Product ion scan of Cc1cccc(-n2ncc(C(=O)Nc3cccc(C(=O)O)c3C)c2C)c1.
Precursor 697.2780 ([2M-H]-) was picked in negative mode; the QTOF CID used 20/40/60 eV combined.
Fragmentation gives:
strong (>30%): 171.093 [C11H11N2-] 348.136 [C20H18N3O3-]
medium (5-30%): 304.146 [C19H18N3O-]
weak (<5%): 106.066 [C7H8N-]
